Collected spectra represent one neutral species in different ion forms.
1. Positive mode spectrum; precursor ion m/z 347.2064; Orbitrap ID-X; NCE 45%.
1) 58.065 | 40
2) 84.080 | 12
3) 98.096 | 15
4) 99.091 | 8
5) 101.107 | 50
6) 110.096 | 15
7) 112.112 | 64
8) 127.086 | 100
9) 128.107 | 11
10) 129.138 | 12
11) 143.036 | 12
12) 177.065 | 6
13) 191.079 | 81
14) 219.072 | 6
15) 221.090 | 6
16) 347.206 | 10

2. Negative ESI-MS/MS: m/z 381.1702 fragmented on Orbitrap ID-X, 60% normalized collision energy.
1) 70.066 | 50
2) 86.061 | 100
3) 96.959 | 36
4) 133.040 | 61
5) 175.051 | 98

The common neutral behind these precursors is 346.1991 from 347.2064 as [M+H]+, 346.2008 from 381.1702 as [M+Cl]-.
formula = C18H26N4O3
fragments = from the [M+Cl]- precursor, 175.051 C9H7N2O2-, 86.061 C4H8NO-, 70.066 C4H8N-
smiles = CC(=O)Nc1cccc(NC(=O)N2CCCN(C(=O)C(C)C)CC2)c1
